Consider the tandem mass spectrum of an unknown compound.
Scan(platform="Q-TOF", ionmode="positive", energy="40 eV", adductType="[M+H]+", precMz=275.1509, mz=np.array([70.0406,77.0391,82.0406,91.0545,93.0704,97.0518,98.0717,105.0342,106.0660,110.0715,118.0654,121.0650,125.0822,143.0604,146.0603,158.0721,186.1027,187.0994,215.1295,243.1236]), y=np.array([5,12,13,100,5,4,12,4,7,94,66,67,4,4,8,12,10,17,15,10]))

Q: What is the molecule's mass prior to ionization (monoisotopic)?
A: 274.1430
Q: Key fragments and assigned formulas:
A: 215.1295 C12H15N4+; 187.0994 C10H11N4+; 121.0650 C8H9O+; 118.0654 C8H8N+; 110.0715 C5H8N3+; 91.0545 C7H7+; 82.0406 C3H4N3+; 77.0391 C6H5+
Q: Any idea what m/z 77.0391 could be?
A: C6H5+
Q: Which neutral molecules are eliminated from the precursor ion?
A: C4H8O2 (C4H8O2) to 187.0994
Q: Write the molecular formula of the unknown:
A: C14H18N4O2
Q: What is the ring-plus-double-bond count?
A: 8
Q: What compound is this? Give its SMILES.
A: CCn1cnnc1CNC(=O)C(OC)c1ccccc1
